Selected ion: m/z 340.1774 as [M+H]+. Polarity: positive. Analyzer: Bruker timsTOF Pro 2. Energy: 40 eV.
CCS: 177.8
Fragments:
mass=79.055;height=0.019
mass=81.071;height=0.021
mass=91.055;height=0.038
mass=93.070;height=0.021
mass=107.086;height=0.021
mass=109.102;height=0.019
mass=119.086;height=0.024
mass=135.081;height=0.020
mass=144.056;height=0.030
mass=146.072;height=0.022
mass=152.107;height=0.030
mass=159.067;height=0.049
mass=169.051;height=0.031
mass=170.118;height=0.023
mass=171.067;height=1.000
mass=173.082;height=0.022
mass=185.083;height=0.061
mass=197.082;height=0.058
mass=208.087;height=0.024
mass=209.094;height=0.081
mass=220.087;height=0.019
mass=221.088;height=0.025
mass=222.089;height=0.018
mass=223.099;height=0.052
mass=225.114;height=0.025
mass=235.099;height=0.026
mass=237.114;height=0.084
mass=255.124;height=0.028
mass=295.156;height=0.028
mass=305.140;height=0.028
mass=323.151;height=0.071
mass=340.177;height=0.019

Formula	C18H21N5O2
Smiles	N#Cc1c(N2CCC(C3OCCC3C(N)=O)CC2)nc2ccccn12
